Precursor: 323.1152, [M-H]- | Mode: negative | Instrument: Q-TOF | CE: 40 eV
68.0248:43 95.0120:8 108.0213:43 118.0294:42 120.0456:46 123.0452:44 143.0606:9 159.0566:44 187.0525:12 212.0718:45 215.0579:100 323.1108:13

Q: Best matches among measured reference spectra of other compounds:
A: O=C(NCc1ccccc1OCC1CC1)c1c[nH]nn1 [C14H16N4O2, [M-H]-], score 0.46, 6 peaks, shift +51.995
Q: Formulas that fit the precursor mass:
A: C17H16N4O3 (+0.7 ppm), C10H22ClN6O2P (-1.7 ppm), C16H21ClN2O3 (-4.9 ppm), C12H22F2N4S2 (-9.0 ppm); 51 CHNOPSFCl formulas within 10 ppm
Q: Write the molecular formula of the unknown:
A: C17H16N4O3
Q: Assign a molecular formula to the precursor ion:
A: C17H15N4O3-
Q: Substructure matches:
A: amide, methoxy, benzene ring
Q: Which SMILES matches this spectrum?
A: c1ccc(OC)c(Oc2ccc(CNC(=O)c3c[nH]nn3)cc2)c1
